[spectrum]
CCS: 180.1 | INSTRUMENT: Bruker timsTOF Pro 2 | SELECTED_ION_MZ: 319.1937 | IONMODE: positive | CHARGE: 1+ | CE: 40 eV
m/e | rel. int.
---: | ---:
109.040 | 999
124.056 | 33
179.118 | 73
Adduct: [M+H]+
Neutral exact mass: 318.1856
What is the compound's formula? C17H23FN4O
What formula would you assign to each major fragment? 179.118 C10H15N2O+; 124.056 C7H7FN+; 109.040 C5H5N2O+
Which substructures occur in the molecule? amide, pyridine, pyrazole, aryl fluoride
Any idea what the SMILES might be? C(C)C(CC)n1ncc(C(=O)NC(C)c2ccc(F)cn2)c1C
Title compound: N-[(1R)-1-(5-fluoropyridin-2-yl)ethyl]-5-methyl-1-(pentan-3-yl)-1H-pyrazole-4-carboxamide
